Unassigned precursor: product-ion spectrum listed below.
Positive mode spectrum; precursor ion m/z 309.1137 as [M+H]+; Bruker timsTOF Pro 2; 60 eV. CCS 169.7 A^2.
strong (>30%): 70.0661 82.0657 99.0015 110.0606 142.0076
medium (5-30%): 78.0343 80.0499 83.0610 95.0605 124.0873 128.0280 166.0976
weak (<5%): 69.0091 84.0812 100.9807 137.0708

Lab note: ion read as [M+H]+, so M = 309.1137 - 1.0073 = 308.1064 Da.
10 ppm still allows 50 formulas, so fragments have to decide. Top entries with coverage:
C9H17FN6O3S -0.9 ppm, 100%
C12H16N6O2S +2.9 ppm, 100%
C11H20N2O6S +7.2 ppm, 100%
C9H20N6O2S2 -8.1 ppm, 100%
C11H20N2O6S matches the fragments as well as C12H16N6O2S; still, the formula is C12H16N6O2S (+2.9 ppm, RDBE 8).
Interpreting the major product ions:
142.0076 C4H4N3OS+, loss of C8H13N3O
128.0280 C4H6N3S+, loss of C8H11N3O2
124.0873 C6H10N3+, loss of C6H7N3O2S
110.0606 C6H8NO+, loss of C6H9N5OS
99.0015 C3H3N2S+, loss of C9H14N4O2
95.0605 C5H7N2+, loss of C7H10N4O2S
82.0657 C5H8N+, loss of C7H9N5O2S
78.0343 C5H4N+, loss of C7H13N5O2S
70.0661 C4H8N+, loss of C8H9N5O2S; pyrrolinium (proline/pyrrolidine immonium)
Substructures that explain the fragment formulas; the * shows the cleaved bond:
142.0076 *C(=O)Nc1nnc(C)s1
110.0606 *C(=O)CN1CCCC1*
99.0015 *c1nnc(C)s1
82.0657 *CN1CCCC1*
Conclusion: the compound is Cc1nc(C2CCCN2CC(=O)Nc2nnc(C)s2)no1, formula C12H16N6O2S.
